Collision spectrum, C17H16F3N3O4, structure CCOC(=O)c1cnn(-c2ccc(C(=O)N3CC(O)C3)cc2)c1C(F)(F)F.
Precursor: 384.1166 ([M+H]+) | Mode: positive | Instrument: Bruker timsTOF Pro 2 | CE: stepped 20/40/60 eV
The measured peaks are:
m/z 159.036 intensiteit 3 (C6H5F2N2O+)
m/z 167.042 intensiteit 3
m/z 170.024 intensiteit 2
m/z 191.042 intensiteit 3 (C7H6F3N2O+)
m/z 209.033 intensiteit 2 (C10H4F3N2+)
m/z 235.033 intensiteit 3
m/z 237.028 intensiteit 2 (C13H5N2O3+)
m/z 255.039 intensiteit 11
m/z 269.054 intensiteit 5 (C12H8F3N2O2+)
m/z 283.034 intensiteit 55 (C12H6F3N2O3+)
m/z 311.065 intensiteit 40 (C14H10F3N2O3+)
m/z 356.085 intensiteit 6 (C15H13F3N3O4+)
m/z 384.117 intensiteit 100 (C17H17F3N3O4+)
CCS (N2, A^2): 194.5
